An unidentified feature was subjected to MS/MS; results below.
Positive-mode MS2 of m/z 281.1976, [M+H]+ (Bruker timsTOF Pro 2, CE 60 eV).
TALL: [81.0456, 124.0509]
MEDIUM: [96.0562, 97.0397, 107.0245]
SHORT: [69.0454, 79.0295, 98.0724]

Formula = C14H24N4O2
Smiles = CCC(C)n1ncc(NC(=O)NC2CCOCC2)c1C
